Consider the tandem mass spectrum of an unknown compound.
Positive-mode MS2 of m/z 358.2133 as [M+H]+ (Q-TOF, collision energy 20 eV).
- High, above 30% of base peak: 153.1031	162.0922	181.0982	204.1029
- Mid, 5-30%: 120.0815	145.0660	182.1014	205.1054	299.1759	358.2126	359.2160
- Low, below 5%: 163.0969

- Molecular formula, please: C20H27N3O3
- Structure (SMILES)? CC(=O)NC(CC(=O)N1CC(=O)NC2CCCCC21)c1ccc(C)cc1
